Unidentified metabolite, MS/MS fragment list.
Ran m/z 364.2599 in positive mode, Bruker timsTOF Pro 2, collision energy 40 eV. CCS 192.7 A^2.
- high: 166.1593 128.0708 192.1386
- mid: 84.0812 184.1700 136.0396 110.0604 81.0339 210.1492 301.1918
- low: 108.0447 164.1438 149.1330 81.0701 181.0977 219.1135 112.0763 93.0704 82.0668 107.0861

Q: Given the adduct [M+H]+, what is the neutral mass? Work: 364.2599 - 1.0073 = 363.2526 Da.
18 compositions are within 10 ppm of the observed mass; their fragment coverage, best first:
C20H33N3O3 +1.2 ppm, 98%
C14H34N7O2P +4.0 ppm, 77%
C13H30FN9O2 +5.4 ppm, 77%
C16H29N9O +8.6 ppm, 72%
C20H33N3O3 accounts for the largest share of fragment intensity and is selected (+1.2 ppm, RDBE 6).
The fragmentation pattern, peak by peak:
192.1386 C12H18NO+, loss of C8H16N2O2
184.1700 C11H22NO+, loss of C9H12N2O2
166.1593 C11H20N+, loss of C9H14N2O3
136.0396 C7H6NO2+, loss of C13H28N2O
84.0812 C5H10N+, loss of C15H24N2O3; tetrahydropyridinium (piperidine type)
Which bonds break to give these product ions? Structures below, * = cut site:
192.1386 *C(=O)N1CCCCC1C1CCCCC1*
184.1700 *N1CCCCC1C1CCCCC1O
166.1593 *C1CCCCC1C1CCCCN1*
136.0396 *C(=O)NCC(*)c1ccco1
Structure: CN(C)C(CNC(=O)N1CCCCC1C1CCCCC1O)c1ccco1 (C20H33N3O3).
